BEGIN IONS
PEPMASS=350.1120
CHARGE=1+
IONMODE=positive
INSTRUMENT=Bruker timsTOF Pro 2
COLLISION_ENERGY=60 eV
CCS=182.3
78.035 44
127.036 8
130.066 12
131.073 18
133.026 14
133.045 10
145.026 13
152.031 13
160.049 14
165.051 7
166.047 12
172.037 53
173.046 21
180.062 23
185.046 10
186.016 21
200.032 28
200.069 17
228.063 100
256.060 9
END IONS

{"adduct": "[M+H]+", "formula": "C17H14F3N3O2", "smiles": "O=C(Nc1ccccn1)c1cc(N2CCCC2=O)cc(C(F)(F)F)c1"}
